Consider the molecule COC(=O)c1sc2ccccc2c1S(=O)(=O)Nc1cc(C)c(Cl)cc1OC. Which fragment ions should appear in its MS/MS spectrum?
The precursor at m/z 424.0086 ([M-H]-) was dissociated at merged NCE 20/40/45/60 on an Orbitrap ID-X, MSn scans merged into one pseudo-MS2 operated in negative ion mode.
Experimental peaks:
big peaks (above 30% of base peak):
270.0148, 133.0117, 424.0085
mid-size peaks (5-30%):
314.0043, 56.9803, 134.0071, 298.9810, 57.9756, 234.0382, 191.0165, 250.0328, 345.0225
